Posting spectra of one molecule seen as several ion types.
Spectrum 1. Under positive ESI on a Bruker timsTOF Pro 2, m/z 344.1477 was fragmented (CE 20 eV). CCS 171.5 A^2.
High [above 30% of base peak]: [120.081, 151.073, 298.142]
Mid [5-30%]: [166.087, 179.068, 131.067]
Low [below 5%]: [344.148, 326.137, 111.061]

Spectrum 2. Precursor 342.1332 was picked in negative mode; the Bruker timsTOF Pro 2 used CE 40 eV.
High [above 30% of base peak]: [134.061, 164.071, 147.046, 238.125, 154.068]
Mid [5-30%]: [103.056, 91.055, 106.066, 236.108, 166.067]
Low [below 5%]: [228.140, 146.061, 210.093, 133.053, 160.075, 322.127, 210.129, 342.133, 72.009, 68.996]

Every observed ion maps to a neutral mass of 343.1404 from 344.1477 as [M+H]+; 343.1405 from 342.1332 as [M-H]-.
What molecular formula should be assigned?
C17H20F3NO3
Can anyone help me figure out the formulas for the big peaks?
from the [M-H]- precursor, 164.071 C9H10NO2-; 154.068 C8H9FNO-; 134.061 C8H8NO-; 103.056 C8H7-; 91.055 C7H7-
Output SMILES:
O=C(O)C(Cc1ccccc1)NC(=O)C1CCCCC1C(F)(F)F
